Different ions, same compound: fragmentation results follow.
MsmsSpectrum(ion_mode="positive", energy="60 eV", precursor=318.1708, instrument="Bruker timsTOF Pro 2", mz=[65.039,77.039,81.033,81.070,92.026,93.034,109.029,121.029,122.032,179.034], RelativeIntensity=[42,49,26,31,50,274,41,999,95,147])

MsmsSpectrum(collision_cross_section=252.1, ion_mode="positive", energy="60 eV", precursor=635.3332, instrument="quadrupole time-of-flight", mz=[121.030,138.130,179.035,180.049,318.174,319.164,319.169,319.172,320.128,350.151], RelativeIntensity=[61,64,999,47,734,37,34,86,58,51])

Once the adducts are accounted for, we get 317.1635 from 318.1708 as [M+H]+, 317.1630 from 635.3332 as [2M+H]+.
1. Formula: C18H23NO4
2. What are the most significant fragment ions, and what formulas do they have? from the [M+H]+ precursor, 179.034 C9H7O4+; 121.029 C7H5O2+; 93.034 C6H5O+; 92.026 C6H4O+; 77.039 C6H5+
3. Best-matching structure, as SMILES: C1C(CC=CC)CCCN1C(=O)c1ccc(OCC(=O)O)cc1
